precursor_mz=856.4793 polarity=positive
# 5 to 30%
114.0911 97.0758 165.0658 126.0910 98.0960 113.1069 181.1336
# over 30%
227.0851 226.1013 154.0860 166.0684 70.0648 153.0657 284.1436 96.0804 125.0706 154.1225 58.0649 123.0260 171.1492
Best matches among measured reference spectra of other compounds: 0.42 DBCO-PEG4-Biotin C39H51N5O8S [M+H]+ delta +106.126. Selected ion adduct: [M+H]+. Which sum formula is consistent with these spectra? C36H65N13O9S. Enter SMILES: [N-]=[N+]=NCC(=O)NC(CCCN=C(N)N)C(=O)NCC(=O)NCCCCCC(=O)NCCCOCCOCCOCCCNC(=O)CCCCC1SCC2NC(=O)NC21. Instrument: Orbitrap ID-X. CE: 60% (normalized).
